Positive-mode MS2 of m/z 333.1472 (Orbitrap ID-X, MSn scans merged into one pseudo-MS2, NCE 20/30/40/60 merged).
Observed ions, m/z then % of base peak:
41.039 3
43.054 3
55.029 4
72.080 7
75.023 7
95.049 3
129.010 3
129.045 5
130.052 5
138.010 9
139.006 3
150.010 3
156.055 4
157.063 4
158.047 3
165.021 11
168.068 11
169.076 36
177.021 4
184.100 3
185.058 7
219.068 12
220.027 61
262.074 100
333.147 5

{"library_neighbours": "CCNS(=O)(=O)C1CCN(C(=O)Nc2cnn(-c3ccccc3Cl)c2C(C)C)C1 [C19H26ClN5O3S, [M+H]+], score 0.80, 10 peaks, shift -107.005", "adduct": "[M+H]+", "candidate_formulas": "C12H26FO7P (-0.3 ppm), C9H25ClN6O3S (+0.6 ppm), C17H21ClN4O (-1.4 ppm), C9H23Cl2FN8 (-2.3 ppm), C14H22ClFN4O2 (-4.8 ppm); 30 CHNOPSFCl formulas within 5 ppm", "formula": "C17H21ClN4O", "smiles": "C1C(C)CN1C(=O)Nc1cnn(-c2ccccc2Cl)c1C(C)C"}
